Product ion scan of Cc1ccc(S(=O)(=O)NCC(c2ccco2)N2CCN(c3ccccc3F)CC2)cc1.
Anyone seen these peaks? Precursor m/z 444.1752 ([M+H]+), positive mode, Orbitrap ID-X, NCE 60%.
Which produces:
53.038=3 C4H5+
65.038=6 C5H5+
80.049=49 C5H6N+
81.033=29 C5H5O+
81.057=6 C5H7N+
91.054=60 C7H7+
108.044=20 C6H6NO+
109.052=100 C6H7NO+
109.065=64
119.060=82 C7H7N2+
138.071=21 C8H9FN+
139.021=6 C7H7OS+
155.016=25 C7H7O2S+
179.098=2 C10H12FN2+
181.114=22 C10H14FN2+
